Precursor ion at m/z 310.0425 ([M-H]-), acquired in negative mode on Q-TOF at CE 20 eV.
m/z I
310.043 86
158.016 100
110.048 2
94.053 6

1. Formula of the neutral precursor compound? C13H14ClN3O2S
2. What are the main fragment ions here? 94.053 C5H6N2-
3. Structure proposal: Cc1n[nH]c(C)c1S(=O)(=O)N1CCc2cc(Cl)ccc21
